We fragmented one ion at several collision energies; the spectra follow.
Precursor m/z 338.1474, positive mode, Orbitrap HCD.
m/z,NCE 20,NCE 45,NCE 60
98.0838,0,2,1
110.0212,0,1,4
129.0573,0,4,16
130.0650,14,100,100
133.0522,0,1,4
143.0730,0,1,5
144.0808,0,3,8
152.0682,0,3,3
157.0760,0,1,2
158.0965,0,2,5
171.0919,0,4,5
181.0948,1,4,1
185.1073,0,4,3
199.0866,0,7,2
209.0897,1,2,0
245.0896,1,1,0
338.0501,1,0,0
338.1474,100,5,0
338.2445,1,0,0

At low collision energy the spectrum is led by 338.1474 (C17H19F3N3O+); at high energy, 130.0650 (C9H8N+) takes over.
ADDUCT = [M+H]+
FRAGMENTS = 130.0650 C9H8N+; 129.0573 C9H7N+
FORMULA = C17H18F3N3O
SMILES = CC1CN(C(=O)c2ccnc3ccccc23)CCN1CC(F)(F)F
